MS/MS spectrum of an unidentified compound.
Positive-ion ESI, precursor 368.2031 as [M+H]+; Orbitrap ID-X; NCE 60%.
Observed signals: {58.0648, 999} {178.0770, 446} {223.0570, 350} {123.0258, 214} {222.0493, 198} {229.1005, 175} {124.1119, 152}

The [M+H]+ assignment implies a neutral mass of 368.2031 - 1.0073 = 367.1958 Da.
For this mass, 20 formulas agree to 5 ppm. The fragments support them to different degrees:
C16H26FN7S +1.0 ppm, 86%
C13H27F2N7OS -2.1 ppm, 68%
C15H25N7O4 -2.7 ppm, 67%
C23H29NOS -3.2 ppm, 93%
C17H28F3NO4 -3.3 ppm, 67%
Consensus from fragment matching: C23H29NOS (-3.2 ppm error, RDBE 10).
Assign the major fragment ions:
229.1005 C18H13+, loss of C5H17NOS
223.0570 C15H11S+, loss of C8H19NO
222.0493 C15H10S+, loss of C8H20NO
178.0770 C14H10+, loss of C9H20NOS
124.1119 C8H14N+, loss of C15H16OS
123.0258 C7H7S+, loss of C16H23NO
58.0648 C3H8N+, loss of C20H22OS; dimethyliminium
Substructure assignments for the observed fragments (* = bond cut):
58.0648 *CN(C)C
We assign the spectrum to 11-)2-)(dimethylamino)methyl(cyclohexyl(-6H-benzo)c()1(benzothiepin-11-ol, formula C23H29NOS, SMILES CN(C)CC1CCCCC1C1(O)c2ccccc2CSc2ccccc21.
